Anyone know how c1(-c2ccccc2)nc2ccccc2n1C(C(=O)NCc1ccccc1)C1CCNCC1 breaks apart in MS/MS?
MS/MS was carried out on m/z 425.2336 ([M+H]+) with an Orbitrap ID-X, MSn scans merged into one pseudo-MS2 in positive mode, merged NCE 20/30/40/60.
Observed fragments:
425.233	14
231.149	100
195.092	30
124.075	2
96.081	11
92.049	15
91.054	66
69.070	4
68.049	9
65.038	12
